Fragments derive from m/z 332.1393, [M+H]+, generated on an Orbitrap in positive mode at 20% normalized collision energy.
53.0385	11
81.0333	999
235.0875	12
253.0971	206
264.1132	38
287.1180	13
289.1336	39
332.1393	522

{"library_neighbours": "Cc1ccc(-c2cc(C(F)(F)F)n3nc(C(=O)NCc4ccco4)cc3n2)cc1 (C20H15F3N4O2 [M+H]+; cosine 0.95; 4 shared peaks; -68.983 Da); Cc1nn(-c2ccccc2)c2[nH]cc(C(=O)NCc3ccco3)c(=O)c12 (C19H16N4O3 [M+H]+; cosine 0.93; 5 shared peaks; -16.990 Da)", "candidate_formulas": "C20H17N3O2 (-0.2 ppm), C12H18F5N3O2 (+0.3 ppm), C13H17N9S (-2.2 ppm), C11H23ClFN3O5 (+3.0 ppm), C9H20ClF2N7O2 (-4.5 ppm); 27 CHNOPSFCl formulas within 5 ppm", "formula": "C20H17N3O2", "fragments": "264.1132 C16H14N3O+; 81.0333 C5H5O+", "smiles": "Cc1ccc(-c2c(C(=O)NCc3ccco3)nc3ccccn23)cc1", "name": "N-[(FURAN-2-YL)METHYL]-3-(4-METHYLPHENYL)IMIDAZO[1,2-A]PYRIDINE-2-CARBOXAMIDE"}
